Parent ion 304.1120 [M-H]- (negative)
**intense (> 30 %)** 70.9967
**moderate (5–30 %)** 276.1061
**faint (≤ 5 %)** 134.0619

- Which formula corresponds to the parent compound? C15H19N3O2S
- Structure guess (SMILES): CCCOc1cc(C)ccc1CNC(=O)c1snnc1C
- Instrument: Bruker timsTOF Pro 2
- Collision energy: 20/40/60 eV combined
- CCS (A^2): 175.7
